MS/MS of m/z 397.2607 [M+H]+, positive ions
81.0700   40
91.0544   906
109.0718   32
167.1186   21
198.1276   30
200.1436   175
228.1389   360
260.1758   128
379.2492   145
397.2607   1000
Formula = C23H32N4O2
Fragments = 379.2492 C23H31N4O+; 260.1758 C15H22N3O+; 228.1389 C15H18NO+; 200.1436 C14H18N+; 198.1276 C14H16N+; 91.0544 C7H7+; 81.0700 C6H9+
Neutral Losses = H2O (water) to 379.2492
Smiles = COCCn1nc(C)c(NC(=O)C23CCCC2CN(Cc2ccccc2)C3)c1C
Instrument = Bruker timsTOF Pro 2
Collision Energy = 20/40/60 eV combined
Ccs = 204.3
